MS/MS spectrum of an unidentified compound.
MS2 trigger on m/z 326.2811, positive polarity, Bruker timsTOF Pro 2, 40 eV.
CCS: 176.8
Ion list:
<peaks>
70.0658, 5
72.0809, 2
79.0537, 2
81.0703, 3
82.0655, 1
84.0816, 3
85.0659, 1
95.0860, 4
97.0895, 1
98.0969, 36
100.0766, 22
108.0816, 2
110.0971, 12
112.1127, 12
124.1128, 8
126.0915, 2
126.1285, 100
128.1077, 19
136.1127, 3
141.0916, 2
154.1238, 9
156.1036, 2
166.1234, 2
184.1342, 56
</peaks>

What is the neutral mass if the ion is [M+H]+? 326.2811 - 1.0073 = 325.2738 Da.
Even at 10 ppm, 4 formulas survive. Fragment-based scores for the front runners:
C18H35N3O2 +2.8 ppm, 98%
C11H32FN9O +7.5 ppm, 0%
C13H33F2N7 -8.4 ppm, 0%
C23H35N -9.6 ppm, 62%
The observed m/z 184.1342 matches C10H18NO2+, which is contained in C18H35N3O2 and absent from C23H35N.
Result: C18H35N3O2 explains the most MS/MS signal at +2.8 ppm, RDBE 3.
Interpreting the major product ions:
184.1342 C10H18NO2+, loss of C8H18N2
154.1238 C9H16NO+, loss of C9H20N2O
128.1077 C7H14NO+, loss of C11H22N2O
126.1285 C8H16N+, loss of C10H20N2O2
124.1128 C8H14N+, loss of C10H22N2O2
112.1127 C7H14N+, loss of C11H22N2O2
110.0971 C7H12N+, loss of C11H24N2O2
100.0766 C5H10NO+, loss of C13H26N2O; methylene-morpholinium
98.0969 C6H12N+, loss of C12H24N2O2
Annotation: CC(NCC1(CO)COCC2(CCC2)N1C)C1CCN(C)CC1, C18H35N3O2
